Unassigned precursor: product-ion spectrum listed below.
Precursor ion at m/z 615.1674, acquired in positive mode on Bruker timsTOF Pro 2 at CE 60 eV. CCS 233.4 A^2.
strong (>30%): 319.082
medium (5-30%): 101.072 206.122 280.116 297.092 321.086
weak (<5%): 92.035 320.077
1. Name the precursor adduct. [2M+Na]+
2. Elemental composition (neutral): C13H11F3N4O
3. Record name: 6-cyclopropyl-2-[(pyrimidin-2-yl)methyl]-4-(trifluoromethyl)-2,3-dihydropyridazin-3-one
4. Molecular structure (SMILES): O=c1c(C(F)(F)F)cc(C2CC2)nn1Cc1ncccn1
